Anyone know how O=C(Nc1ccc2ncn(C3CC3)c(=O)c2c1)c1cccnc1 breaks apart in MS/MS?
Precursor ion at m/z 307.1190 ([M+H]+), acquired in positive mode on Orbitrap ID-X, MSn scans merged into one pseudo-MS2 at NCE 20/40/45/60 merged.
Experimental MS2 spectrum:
mz 50.015 intens 5
mz 51.023 intens 46
mz 78.034 intens 58 (C5H4N+)
mz 79.042 intens 4 (C5H5N+)
mz 80.049 intens 7 (C5H6N+)
mz 96.044 intens 12
mz 106.029 intens 43 (C6H4NO+)
mz 224.082 intens 12
mz 249.077 intens 20 (C14H9N4O+)
mz 250.061 intens 4 (C14H8N3O2+)
mz 267.088 intens 24 (C14H11N4O2+)
mz 307.119 intens 100 (C17H15N4O2+)
